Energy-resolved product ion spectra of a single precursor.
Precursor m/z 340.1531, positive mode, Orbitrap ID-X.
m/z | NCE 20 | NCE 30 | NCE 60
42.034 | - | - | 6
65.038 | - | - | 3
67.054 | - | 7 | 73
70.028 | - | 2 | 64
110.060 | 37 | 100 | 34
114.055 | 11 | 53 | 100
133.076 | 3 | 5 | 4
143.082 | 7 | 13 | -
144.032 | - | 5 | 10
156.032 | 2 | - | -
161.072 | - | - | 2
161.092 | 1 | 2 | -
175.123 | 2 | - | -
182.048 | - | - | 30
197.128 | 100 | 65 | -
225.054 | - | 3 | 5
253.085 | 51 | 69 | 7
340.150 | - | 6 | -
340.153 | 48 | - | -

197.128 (C10H17N2O2+) rules the low-energy spectrum, and 114.055 (C5H8NO2+) rules the high-energy one.
Question: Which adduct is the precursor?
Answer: [M+H]+
Question: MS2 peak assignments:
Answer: 253.085 C11H14ClN4O+; 197.128 C10H17N2O2+; 182.048 C8H9ClN3+; 143.082 C6H11N2O2+; 114.055 C5H8NO2+; 110.060 C6H8NO+; 70.028 C3H4NO+; 67.054 C5H7+
Question: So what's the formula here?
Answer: C15H22ClN5O2
Question: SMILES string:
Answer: N1(C(=O)N2CCC(N(C)c3ncc(Cl)cn3)CC2)CCOCC1
